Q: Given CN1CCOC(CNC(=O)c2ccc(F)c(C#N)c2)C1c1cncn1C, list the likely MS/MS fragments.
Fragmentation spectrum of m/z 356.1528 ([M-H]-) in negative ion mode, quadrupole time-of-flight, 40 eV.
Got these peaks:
mass <- c(74.0034, 100.0195, 120.0261, 161.0597, 267.0650, 267.0694, 282.0926)
RelativeIntensity <- c(43, 418, 1000, 52, 33, 74, 81)
